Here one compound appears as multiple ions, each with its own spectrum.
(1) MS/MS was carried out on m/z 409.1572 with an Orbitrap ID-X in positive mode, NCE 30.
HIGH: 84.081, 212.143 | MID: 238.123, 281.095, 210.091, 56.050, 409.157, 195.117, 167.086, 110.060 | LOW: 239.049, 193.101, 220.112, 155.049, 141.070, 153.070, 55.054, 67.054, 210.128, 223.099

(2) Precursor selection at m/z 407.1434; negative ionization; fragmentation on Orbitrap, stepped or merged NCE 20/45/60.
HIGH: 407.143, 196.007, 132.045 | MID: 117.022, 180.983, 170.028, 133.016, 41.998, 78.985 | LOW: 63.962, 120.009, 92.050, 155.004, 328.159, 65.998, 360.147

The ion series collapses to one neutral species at 408.1499 from 409.1572 as [M+H]+; 408.1507 from 407.1434 as [M-H]-.
1. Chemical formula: C23H24N2O3S
2. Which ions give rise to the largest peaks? from the [M-H]- precursor, 196.007 C8H6NO3S-, 180.983 C7H3NO3S-, 170.028 C7H8NO2S-, 132.045 C8H6NO-, 117.022 C7H3NO-
3. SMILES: CS(=O)(=O)c1cccc(NC(=O)N2CCC(c3cccc4ccccc34)CC2)c1
